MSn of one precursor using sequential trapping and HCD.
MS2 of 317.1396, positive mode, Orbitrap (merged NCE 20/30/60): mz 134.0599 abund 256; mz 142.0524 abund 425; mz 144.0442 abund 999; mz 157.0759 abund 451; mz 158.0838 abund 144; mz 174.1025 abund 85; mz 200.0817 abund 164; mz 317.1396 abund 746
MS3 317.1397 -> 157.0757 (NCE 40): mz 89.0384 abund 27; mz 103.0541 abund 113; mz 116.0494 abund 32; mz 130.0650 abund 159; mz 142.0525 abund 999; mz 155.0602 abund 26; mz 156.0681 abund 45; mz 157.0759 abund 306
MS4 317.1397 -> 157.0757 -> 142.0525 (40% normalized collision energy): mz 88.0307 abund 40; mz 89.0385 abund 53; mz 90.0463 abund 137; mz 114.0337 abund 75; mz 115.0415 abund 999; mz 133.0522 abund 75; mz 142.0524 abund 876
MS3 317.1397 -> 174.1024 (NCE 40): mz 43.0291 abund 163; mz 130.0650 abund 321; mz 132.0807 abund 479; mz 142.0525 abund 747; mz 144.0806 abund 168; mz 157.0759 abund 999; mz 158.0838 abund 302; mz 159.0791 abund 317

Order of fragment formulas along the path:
C19H17N4O+ -(C9H8N2O)-> C10H9N2+ -(CH3)-> C9H6N2+
C19H17N4O+ -(C9H5NO)-> C10H12N3+
1. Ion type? [M+H]+
2. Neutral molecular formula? C19H16N4O
3. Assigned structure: Cn1cc(C=NNC(=O)c2cccc3cc[nH]c23)c2ccccc21
